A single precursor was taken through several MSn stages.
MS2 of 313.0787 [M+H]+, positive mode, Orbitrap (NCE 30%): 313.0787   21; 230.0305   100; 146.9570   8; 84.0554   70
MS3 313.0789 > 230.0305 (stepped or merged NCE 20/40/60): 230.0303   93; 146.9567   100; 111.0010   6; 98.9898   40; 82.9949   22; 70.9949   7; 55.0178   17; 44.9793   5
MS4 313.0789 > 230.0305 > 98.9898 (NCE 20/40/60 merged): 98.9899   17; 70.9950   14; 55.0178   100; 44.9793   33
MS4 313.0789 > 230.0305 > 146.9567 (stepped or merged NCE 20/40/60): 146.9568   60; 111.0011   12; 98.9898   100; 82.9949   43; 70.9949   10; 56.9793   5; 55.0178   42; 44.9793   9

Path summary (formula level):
C12H17N4O2S2+ -(C3H5N3)-> C9H12NO2S2+ -(C5H9N)-> C4H3O2S2+
FORMULA	C12H16N4O2S2
NAME	2-(4-METHYL-4H-1,2,4-TRIAZOL-3-YL)-1-(THIOPHENE-2-SULFONYL)PIPERIDINE
SMILES	Cn1cnnc1C1CCCCN1S(=O)(=O)c1cccs1
